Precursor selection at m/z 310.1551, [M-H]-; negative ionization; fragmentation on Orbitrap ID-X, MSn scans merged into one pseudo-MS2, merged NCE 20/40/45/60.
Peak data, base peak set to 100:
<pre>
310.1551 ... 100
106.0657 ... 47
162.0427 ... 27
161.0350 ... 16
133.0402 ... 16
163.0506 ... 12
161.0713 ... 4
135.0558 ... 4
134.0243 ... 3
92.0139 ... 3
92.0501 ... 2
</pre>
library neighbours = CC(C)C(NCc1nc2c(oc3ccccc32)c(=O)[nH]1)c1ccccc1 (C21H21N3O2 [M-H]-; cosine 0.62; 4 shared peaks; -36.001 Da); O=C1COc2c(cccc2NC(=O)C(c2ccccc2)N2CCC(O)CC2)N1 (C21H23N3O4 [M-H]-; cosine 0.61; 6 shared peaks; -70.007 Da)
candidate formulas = C13H21F4N3O (+1.0 ppm), C18H21N3O2 (-3.2 ppm), C10H23ClFN7O (-4.1 ppm); 13 CHNOPSFCl formulas within 5 ppm
formula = C18H21N3O2
groups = lactam, aniline nitrogen, benzene ring
smiles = CN(CCCNc1cccc2c1NC(=O)CO2)c1ccccc1
